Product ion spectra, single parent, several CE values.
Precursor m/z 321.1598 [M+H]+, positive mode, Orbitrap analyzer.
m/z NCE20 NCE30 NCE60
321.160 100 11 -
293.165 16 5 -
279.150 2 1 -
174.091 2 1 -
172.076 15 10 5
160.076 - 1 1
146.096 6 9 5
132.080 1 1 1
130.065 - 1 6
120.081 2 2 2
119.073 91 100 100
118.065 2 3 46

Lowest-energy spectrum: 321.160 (C20H21N2O2+) on top. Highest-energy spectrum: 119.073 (C8H9N+) on top.
Fragments	293.165 C19H21N2O+; 172.076 C11H10NO+; 119.073 C8H9N+; 118.065 C8H8N+
Formula	C20H20N2O2
Smiles	CCc1ccccc1N1C(=O)CC(N2CCc3ccccc32)C1=O
